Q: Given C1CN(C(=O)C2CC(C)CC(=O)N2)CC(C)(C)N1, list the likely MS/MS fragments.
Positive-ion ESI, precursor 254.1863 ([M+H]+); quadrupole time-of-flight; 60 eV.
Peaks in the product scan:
69.0339:100[C4H5O+] 70.0672:13[C4H8N+] 72.0461:46[C3H6NO+] 72.0548:16 72.0800:4[C4H10N+] 77.0371:4 78.0353:12[C5H4N+] 81.0686:5[C6H9+] 98.0618:14[C5H8NO+] 98.0963:35[C6H12N+] 112.0769:42[C6H10NO+] 126.0919:34[C7H12NO+] 133.0766:2[C8H9N2+] 149.1085:18[C9H13N2+]
